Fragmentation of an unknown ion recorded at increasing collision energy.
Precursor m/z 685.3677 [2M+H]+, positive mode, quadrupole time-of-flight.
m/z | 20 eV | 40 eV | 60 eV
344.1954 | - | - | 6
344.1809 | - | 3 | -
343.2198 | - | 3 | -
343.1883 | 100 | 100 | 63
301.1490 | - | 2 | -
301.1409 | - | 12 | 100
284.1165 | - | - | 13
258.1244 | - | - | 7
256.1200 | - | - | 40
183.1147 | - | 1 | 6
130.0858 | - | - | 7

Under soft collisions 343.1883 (C17H23N6O2+) leads; under hard collisions 301.1409 (C14H17N6O2+) leads.
Q: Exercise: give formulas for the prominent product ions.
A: 343.1883 C17H23N6O2+, 301.1409 C14H17N6O2+, 256.1200 C13H14N5O+
Q: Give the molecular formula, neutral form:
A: C17H22N6O2
Q: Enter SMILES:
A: CC(C)n1cnnc1C1CCCN(C(=O)c2ccc(C(N)=O)nc2)C1
Q: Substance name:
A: 5-{3-[4-(propan-2-yl)-4H-1,2,4-triazol-3-yl]piperidine-1-carbonyl}pyridine-2-carboxamide
